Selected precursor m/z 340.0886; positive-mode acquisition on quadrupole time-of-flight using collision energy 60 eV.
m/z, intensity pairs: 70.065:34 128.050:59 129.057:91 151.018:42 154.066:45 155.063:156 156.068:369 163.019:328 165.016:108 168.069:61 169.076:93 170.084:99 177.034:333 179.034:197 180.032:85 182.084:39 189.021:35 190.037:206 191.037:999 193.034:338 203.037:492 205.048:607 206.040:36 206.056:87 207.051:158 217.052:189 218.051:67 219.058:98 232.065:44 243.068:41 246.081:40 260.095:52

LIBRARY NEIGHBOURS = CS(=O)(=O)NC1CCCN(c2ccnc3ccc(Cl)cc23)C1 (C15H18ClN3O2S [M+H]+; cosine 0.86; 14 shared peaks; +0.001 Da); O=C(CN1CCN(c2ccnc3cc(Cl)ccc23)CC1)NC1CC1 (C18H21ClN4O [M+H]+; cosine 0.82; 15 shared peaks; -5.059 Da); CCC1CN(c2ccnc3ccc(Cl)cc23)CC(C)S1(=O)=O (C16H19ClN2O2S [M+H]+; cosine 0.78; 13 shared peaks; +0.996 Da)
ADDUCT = [M+H]+
NEUTRAL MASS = 339.0808
CANDIDATE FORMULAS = C8H9F4N9O2 (-0.6 ppm), C15H18ClN3O2S (+1.5 ppm), C13H11F6N3O (+2.0 ppm), C11H8F3N9O (+2.8 ppm), C10H10FN9O4 (-7.8 ppm); 90 CHNOPSFCl formulas within 10 ppm
FORMULA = C15H18ClN3O2S
FRAGMENTS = 203.037 C11H8ClN2+, 191.037 C10H8ClN2+, 156.068 C10H8N2+
NAME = N-[1-(7-chloroquinolin-4-yl)piperidin-3-yl]methanesulfonamide
SMILES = CS(=O)(=O)NC1CCCN(c2ccnc3cc(Cl)ccc23)C1
